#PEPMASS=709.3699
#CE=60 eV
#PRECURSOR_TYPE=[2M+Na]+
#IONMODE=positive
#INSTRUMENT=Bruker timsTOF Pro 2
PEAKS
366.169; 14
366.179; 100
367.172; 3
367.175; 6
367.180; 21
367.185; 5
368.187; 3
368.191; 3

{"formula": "C19H25N3O3", "fragments": "366.179 C19H25N3NaO3+", "rdbe": "9"}
